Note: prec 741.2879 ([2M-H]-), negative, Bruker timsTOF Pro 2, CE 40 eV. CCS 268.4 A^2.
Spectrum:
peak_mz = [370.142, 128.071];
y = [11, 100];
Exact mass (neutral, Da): 371.1481. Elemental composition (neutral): C19H21N3O5. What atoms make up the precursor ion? C38H41N6O10-. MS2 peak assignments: 370.142 C19H20N3O5-; 128.071 C6H10NO2-. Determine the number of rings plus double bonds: 11. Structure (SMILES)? COc1ccc(Oc2ccc(NC(=O)N3CCCC(C(=O)O)C3)cn2)cc1. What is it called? 1-{[6-(4-methoxyphenoxy)pyridin-3-yl]carbamoyl}piperidine-3-carboxylic acid.
